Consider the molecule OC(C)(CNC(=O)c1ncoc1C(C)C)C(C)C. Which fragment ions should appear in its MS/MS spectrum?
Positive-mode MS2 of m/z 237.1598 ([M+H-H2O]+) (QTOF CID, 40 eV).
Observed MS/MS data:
[82.066, 9] = C5H8N+;[96.008, 3] = C4H2NO2+;[110.061, 7] = C6H8NO+;[138.056, 100] = C7H8NO2+
CCS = 151.7
